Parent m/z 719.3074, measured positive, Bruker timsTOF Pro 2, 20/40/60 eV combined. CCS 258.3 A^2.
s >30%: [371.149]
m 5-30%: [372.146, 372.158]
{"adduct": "[2M+Na]+", "formula": "C20H20N4O2", "fragments": "371.149 C20H20N4NaO2+"}
